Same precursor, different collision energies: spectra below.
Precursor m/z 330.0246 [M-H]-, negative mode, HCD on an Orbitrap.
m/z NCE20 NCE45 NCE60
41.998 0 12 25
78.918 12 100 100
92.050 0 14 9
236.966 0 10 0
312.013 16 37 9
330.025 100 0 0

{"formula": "C15H14BrN3O", "smiles": "CC(=NNC(=O)c1ccc(C)nc1)c1ccc(Br)cc1", "name": "p-Bromoacetophenone 6-methyl-3-pyridinecarbonylhydrazone"}
